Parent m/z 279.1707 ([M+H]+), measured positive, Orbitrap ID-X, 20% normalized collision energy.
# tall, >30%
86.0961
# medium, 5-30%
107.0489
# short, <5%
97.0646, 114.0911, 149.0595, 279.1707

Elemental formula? C15H22N2O3. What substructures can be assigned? carboxylic acid; amide; primary amine; benzene ring. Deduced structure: CCC(N)(CC)C(=O)NC(CC(=O)O)c1ccccc1. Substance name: 3-(2-amino-2-ethylbutanamido)-3-phenylpropanoic acid.
